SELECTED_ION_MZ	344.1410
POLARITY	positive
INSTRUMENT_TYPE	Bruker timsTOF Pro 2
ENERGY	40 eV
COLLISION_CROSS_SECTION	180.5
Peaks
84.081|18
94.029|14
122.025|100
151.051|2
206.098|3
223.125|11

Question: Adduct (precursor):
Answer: [M+H]+
Question: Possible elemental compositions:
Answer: C10H20ClF2N7O2 (+0.6 ppm), C18H18FN3O3 (+1.5 ppm), C15H19F2N3O4 (-1.9 ppm); 60 CHNOPSFCl formulas within 10 ppm
Question: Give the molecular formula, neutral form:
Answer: C18H18FN3O3
Question: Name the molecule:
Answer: 4-fluoro-N-[1-(2-hydroxypyridine-3-carbonyl)piperidin-4-yl]benzamide
Question: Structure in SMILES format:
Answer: O=C(NC1CCN(C(=O)c2cccnc2O)CC1)c1ccc(F)cc1
